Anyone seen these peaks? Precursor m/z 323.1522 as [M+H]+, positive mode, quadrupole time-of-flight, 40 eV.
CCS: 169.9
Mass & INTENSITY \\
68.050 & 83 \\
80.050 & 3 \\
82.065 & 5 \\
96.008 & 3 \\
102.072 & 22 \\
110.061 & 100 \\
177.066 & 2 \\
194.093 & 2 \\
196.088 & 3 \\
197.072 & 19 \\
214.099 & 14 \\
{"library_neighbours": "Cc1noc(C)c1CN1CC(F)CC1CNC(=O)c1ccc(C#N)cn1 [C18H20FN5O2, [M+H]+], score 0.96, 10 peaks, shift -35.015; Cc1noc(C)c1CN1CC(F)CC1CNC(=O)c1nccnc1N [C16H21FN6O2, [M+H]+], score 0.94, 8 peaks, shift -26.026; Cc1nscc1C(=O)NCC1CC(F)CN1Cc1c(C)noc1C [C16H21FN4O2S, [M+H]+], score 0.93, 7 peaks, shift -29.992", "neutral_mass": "322.1441", "formula": "C15H19FN4O3", "precursor_ion": "C15H20FN4O3+", "fragments": "214.099 C9H13FN3O2+, 197.072 C9H10FN2O2+, 102.072 C5H9FN+, 82.065 C5H8N+, 68.050 C4H6N+", "smiles": "Cc1noc(C)c1CN1CC(F)CC1CNC(=O)c1ccon1", "name": "N-{[(2S,4S)-1-[(3,5-dimethyl-1,2-oxazol-4-yl)methyl]-4-fluoropyrrolidin-2-yl]methyl}-1,2-oxazole-3-carboxamide"}
